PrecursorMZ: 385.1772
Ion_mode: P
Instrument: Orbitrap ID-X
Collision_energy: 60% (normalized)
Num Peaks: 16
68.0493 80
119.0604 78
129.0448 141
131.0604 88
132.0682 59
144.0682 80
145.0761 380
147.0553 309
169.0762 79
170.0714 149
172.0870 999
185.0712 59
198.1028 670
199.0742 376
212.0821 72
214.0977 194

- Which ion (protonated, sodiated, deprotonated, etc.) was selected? [M+H]+
- Formula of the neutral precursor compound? C22H20N6O
- Connectivity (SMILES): O=c1cc(N2CCN(c3cnc4ccccc4n3)CC2)c(-c2ccccc2)n[nH]1
